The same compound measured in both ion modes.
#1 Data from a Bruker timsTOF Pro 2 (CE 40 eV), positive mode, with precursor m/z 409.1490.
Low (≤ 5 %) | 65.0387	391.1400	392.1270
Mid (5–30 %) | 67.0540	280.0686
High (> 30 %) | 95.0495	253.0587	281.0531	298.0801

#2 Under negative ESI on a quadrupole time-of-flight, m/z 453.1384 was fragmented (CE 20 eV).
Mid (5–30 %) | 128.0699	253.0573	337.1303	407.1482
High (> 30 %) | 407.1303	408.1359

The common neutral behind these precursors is 408.1417 from 409.1490 as [M+H]+, 408.1402 from 453.1384 as [M+HCOO]-.
Question: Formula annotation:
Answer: C19H19F3N4O3
Question: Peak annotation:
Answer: from the [M+HCOO]- precursor, 407.1303 C19H18F3N4O3-; 337.1303 C18H17N4O3-
Question: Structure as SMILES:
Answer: Cc1cc(=O)c(C(=O)NC2CCCC2C(N)=O)nn1-c1ccccc1C(F)(F)F
